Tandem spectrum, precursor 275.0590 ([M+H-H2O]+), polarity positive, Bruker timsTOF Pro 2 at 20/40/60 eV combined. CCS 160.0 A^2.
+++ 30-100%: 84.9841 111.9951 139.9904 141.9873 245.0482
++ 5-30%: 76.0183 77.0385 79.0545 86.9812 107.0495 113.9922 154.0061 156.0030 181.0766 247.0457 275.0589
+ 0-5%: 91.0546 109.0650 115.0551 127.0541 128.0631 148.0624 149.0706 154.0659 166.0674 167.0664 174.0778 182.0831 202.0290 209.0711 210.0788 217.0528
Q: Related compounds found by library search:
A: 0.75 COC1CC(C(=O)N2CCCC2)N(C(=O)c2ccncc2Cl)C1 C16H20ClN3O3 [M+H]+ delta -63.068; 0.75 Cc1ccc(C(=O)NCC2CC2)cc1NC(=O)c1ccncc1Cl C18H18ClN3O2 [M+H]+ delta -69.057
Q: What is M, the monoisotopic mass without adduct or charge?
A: 292.0615
Q: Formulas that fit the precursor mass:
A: C14H13ClN2O3 (+2.8 ppm), C8H15ClF2N2O5 (-5.0 ppm), C13H10F2N4S (+9.8 ppm); 60 CHNOPSFCl formulas within 10 ppm
Q: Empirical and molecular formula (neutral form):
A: C14H13ClN2O3
Q: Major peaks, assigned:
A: 245.0482 C13H10ClN2O+; 139.9904 C6H3ClNO+; 111.9951 C5H3ClN+
Q: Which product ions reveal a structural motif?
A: 91.0546 = benzyl/tropylium, 77.0385 = phenyl
Q: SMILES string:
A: c1(C(=O)Nc2ccc(OC)c(CO)c2)ccncc1Cl
